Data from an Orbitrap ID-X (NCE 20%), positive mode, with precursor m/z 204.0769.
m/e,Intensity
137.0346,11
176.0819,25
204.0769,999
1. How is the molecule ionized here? [M+H]+
2. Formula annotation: C10H9N3O2
3. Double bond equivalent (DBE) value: 8
4. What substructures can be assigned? carboxylic acid; pyridine
5. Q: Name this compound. 3-cyclopropyl-[1,2,4]triazolo[4,3-a]pyridine-6-carboxylic acid
6. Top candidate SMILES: O=C(O)c1ccc2nnc(C3CC3)n2c1
